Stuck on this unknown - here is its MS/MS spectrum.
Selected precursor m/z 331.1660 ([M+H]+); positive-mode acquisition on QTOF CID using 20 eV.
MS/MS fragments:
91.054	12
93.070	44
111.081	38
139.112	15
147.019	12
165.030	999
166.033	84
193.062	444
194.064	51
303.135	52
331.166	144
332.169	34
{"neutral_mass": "330.1580", "precursor_ion": "C18H23N2O4+", "fragments": "303.135 C16H19N2O4+; 193.062 C9H9N2O3+; 165.030 C7H5N2O3+", "neutral_losses": "C2H4 (ethylene) to 303.135", "formula": "C18H22N2O4", "rdbe": "9", "groups": "ester, pyridine", "smiles": "CCOC1CC(OC(=O)c2cnc3onc(CC)c3c2)C12CCC2"}
